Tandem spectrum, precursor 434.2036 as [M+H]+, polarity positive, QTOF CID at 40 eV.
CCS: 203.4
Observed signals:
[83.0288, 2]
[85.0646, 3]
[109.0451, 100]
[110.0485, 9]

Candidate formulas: C21H37ClNO2PS (-1.8 ppm), C19H31NO10 (+3.5 ppm), C21H28FN5O2S (+3.6 ppm), C14H36N5O4PS2 (+3.9 ppm); 129 CHNOPSFCl formulas within 10 ppm. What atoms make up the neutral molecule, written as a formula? C21H28FN5O2S. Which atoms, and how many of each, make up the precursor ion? C21H29FN5O2S+. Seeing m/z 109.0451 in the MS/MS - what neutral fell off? C14H23N5O2S. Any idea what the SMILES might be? O=C(CSc1nnnn1CC1CCCO1)N(Cc1ccc(F)cc1)C1CCCCC1.
